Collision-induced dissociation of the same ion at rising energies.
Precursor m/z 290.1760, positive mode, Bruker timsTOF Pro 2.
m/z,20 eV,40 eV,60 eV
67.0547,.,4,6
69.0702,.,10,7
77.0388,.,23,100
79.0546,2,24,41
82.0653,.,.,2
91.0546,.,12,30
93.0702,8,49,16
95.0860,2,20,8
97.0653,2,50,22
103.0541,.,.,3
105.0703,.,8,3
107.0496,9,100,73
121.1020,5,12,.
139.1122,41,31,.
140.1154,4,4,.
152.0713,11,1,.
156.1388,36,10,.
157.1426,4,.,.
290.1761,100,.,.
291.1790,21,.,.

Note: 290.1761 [C17H24NO3+] is the top peak at low CE, replaced by 77.0388 [C6H5+] once the energy is high.
ADDUCT	[M+H]+
FRAGMENTS	156.1388 C9H18NO+, 152.0713 C8H10NO2+, 139.1122 C9H15O+, 121.1020 C9H13+, 107.0496 C7H7O+, 97.0653 C6H9O+, 95.0860 C7H11+, 93.0702 C7H9+
FORMULA	C17H23NO3
SMILES	CC1(C)C(NC(=O)Cc2ccccc2O)C2CCCOC21
